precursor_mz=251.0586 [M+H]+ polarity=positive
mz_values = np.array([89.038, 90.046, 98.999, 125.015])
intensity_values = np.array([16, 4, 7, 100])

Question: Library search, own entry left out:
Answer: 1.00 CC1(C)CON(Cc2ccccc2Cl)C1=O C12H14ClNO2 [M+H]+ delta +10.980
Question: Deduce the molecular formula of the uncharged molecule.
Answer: C12H11ClN2O2
Question: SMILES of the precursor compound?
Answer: c1(C(=O)O)cn(Cc2cccc(Cl)c2)nc1C
Question: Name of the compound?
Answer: 1-[(3-chlorophenyl)methyl]-3-methyl-1H-pyrazole-4-carboxylic acid
Question: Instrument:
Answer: Orbitrap ID-X
Question: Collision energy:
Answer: NCE 60%
